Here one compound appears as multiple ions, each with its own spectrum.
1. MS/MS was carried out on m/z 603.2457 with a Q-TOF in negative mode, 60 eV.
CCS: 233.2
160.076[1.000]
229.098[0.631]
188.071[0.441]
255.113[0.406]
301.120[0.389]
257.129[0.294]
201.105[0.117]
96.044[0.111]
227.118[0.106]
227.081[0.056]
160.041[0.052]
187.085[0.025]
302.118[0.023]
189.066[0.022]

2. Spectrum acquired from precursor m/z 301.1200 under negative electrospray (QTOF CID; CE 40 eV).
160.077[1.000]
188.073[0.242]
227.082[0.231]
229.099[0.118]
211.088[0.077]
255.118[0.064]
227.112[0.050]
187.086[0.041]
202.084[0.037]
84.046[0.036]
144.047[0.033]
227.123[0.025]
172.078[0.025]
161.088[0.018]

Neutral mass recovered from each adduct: 302.1265 from 603.2457 as [2M-H]-; 302.1273 from 301.1200 as [M-H]-.
1. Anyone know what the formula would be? C16H18N2O4
2. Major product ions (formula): from the [2M-H]- precursor, 301.120 C16H17N2O4-; 255.113 C15H15N2O2-; 229.098 C13H13N2O2-; 188.071 C11H10NO2-; 160.076 C10H10NO-
3. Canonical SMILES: O=C(O)C1CCCN1C(=O)c1ccc(N2CCCC2=O)cc1
